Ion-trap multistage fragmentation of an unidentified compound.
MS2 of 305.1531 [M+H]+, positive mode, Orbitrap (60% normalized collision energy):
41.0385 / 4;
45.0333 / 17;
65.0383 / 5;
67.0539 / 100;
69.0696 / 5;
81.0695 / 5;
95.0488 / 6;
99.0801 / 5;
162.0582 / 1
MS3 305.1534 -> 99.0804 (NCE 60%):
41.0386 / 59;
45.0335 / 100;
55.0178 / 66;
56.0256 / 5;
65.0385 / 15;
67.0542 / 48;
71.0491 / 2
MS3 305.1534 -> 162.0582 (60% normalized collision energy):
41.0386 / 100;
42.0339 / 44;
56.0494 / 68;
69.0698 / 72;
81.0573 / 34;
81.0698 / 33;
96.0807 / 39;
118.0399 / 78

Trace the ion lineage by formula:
C13H25N2O4S+ -(C7H14N2O3S)-> C6H11O+
C13H25N2O4S+ -(C7H13NO2)-> C6H12NO2S+
formula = C13H24N2O4S
smiles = COCC1(C(=O)N2CC(C)C(CS(N)(=O)=O)C2)CCC1
